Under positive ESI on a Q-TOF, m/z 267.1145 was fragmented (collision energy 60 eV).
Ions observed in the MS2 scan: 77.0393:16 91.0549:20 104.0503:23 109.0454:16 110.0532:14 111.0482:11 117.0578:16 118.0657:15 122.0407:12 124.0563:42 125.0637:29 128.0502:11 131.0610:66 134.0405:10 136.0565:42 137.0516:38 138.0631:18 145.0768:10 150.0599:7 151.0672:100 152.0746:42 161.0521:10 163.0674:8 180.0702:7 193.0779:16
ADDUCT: [M+H]+
FORMULA: C13H15FN2O3
SMILES: c1c2c(cc(F)c1NCC(=O)OCC)NC(=O)CC2
